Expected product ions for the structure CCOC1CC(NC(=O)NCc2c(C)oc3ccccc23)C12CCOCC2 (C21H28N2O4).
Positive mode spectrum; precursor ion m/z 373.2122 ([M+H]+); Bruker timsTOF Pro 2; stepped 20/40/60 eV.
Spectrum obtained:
mz = np.array([77.0394, 79.0549, 91.0549, 93.0706, 95.0861, 105.0706, 115.0549, 117.0704, 123.0812, 140.1076, 145.0653, 148.0763, 166.0868, 169.1227, 186.1492, 212.1286, 229.1554, 241.1552, 373.2128])
ab = np.array([0.04, 0.04, 0.07, 0.08, 0.05, 0.04, 0.08, 0.04, 0.12, 0.05, 1.00, 0.03, 0.04, 0.02, 0.10, 0.37, 0.12, 0.02, 0.03])
ann = ["C6H5+", "C6H7+", "C7H7+", "C7H9+", "C7H11+", "C8H9+", "C9H7+", "C9H9+", "C8H11O+", "C8H14NO+", "C10H9O+", "C9H10NO+", "C9H12NO2+", "C10H17O2+", "C10H20NO2+", "C11H18NO3+", "C11H21N2O3+", "C12H21N2O3+", "C21H29N2O4+"]
CCS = 182.7
